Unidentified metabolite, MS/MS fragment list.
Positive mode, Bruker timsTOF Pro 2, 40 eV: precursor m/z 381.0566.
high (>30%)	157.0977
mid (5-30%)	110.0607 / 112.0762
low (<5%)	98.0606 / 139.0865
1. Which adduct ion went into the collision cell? [M+H]+
2. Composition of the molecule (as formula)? C15H17BrN4O3
3. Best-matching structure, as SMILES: NC(=O)C1(O)CCN(Cc2nnc(-c3ccccc3Br)o2)CC1
